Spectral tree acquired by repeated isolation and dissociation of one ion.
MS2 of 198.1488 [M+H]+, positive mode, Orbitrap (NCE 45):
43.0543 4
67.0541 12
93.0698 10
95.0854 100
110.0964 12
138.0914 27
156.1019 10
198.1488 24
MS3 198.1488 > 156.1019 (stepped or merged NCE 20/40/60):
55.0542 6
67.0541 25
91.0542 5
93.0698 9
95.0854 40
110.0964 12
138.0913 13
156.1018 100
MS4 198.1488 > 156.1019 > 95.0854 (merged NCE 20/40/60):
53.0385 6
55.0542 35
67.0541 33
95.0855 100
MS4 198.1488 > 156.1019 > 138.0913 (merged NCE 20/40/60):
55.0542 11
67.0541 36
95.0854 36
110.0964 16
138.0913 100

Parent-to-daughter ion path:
C11H20NO2+ -(C3H6)-> C8H14NO2+ -(CH3NO2)-> C7H11+
C11H20NO2+ -(C3H6)-> C8H14NO2+ -(H2O)-> C8H12NO+
Question: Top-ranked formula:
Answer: C11H19NO2
Question: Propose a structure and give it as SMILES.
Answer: CC(C)N1C2CCC1CC(C(=O)O)C2
